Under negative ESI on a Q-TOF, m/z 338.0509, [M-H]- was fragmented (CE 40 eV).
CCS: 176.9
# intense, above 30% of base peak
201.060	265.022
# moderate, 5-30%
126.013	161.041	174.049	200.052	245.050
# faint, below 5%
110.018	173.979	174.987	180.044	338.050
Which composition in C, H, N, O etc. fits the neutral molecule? C15H14FNO5S
What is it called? 4-(3-ethoxy-4-fluorobenzenesulfonamido)benzoic acid
Resolved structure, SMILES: CCOc1cc(S(=O)(=O)Nc2ccc(C(=O)O)cc2)ccc1F
